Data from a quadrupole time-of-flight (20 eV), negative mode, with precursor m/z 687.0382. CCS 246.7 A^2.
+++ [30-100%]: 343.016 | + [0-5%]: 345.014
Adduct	[2M-H]-
Formula	C13H13ClN2O5S
